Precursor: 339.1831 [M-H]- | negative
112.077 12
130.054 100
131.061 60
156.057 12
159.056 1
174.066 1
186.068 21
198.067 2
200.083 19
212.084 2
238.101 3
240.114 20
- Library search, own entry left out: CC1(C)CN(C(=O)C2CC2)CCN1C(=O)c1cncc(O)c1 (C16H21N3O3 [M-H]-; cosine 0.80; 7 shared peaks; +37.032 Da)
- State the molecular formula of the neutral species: C19H24N4O2
- Major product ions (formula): 240.114 C14H14N3O-; 200.083 C11H10N3O-; 186.068 C10H8N3O-; 156.057 C9H6N3-; 131.061 C8H7N2-; 130.054 C8H6N2-; 112.077 C6H10NO-
- Which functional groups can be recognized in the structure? amide; benzene ring; piperidine; pyrazole
- Identify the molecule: N-(cyclopropylmethyl)-1-(3-methyl-1H-indazole-5-carbonyl)piperidine-3-carboxamide
- Resolved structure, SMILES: Cc1n[nH]c2ccc(C(=O)N3CCCC(C(=O)NCC4CC4)C3)cc12
- Instrument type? Bruker timsTOF Pro 2
- Which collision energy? 60 eV
- CCS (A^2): 183.9
